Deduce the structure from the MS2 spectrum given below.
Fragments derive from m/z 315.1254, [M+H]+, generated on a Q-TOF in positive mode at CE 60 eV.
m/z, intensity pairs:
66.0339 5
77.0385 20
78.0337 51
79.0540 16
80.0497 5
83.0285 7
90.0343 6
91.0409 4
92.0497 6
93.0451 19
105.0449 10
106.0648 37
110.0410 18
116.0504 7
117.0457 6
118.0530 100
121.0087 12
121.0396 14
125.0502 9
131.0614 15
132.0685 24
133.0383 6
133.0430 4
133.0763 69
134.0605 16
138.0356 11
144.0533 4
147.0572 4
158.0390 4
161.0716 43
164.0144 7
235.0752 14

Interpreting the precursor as [M+H]+ gives M = 315.1254 - 1.0073, i.e. 314.1181 Da.
Mass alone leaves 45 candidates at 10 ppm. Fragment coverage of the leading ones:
C16H15FN4O2 +0.7 ppm, 99%
C13H16F2N4O3 -2.9 ppm, 99%
C11H16ClFN8 +3.4 ppm, 99%
C14H20FN2O3P -4.6 ppm, 99%
Equal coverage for C16H15FN4O2 and C13H16F2N4O3 in the MS/MS; the formula we report is C16H15FN4O2 (+0.7 ppm, RDBE 11).
Fragment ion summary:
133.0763 C8H9N2+, loss of C8H7FN2O2
132.0685 C8H8N2+, loss of C8H8FN2O2
121.0396 C6H5N2O+, loss of C10H11FN2O
121.0087 C7H2FO+, loss of C9H14N4O
118.0530 C7H6N2+, loss of C9H10FN2O2
110.0410 C6H5FN+, loss of C10H11N3O2
93.0451 C5H5N2+, loss of C11H11FN2O2
78.0337 C5H4N+, loss of C11H12FN3O2
77.0385 C6H5+, loss of C10H11FN4O2; phenyl
Assign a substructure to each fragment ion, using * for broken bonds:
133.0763 *c1ccc(NC2CC2)nc1
132.0685 *c1ccc(NC2CC2)nc1
121.0087 *C(=O)c1ccc(F)c(*)c1
110.0410 *Nc1cc(*)ccc1F
ID: NC(=O)c1ccc(F)c(NC(=O)c2ccc(NC3CC3)nc2)c1  FORMULA: C16H15FN4O2
